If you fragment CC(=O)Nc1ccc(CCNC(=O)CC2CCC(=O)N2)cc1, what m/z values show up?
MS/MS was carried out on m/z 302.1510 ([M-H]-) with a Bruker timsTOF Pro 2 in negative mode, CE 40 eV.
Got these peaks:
219.1150[30] C12H15N2O2-
177.1029[23] C10H13N2O-
160.0767[100] C10H10NO-
148.0764[52] C9H10NO-
147.0690[47] C9H9NO-
144.0460[3] C9H6NO-
141.0654[17] C6H9N2O2-
132.0452[6] C8H6NO-
128.0701[4] C6H10NO2-
123.0555[6] C6H7N2O-
118.0654[88] C8H8N-
82.0296[22] C4H4NO-
CCS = 169.3
